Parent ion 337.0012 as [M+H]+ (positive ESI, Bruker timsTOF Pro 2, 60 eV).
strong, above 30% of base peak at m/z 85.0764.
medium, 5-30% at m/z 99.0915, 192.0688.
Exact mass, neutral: 335.9943. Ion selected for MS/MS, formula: C11H15BrFN2O2S+. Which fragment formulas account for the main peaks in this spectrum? 99.0915 C5H11N2+; 85.0764 C4H9N2+. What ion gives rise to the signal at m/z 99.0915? C5H11N2+. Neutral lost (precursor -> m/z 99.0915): C6H4BrFO2S. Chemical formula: C11H14BrFN2O2S. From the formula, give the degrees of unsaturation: 5. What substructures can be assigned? secondary amine, sulfonamide, benzene ring, piperazine, aryl fluoride, aryl bromide. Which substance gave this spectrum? 1-(2-bromo-4-fluorobenzenesulfonyl)-3-methylpiperazine. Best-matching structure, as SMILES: CC1CN(S(=O)(=O)c2ccc(F)cc2Br)CCN1.
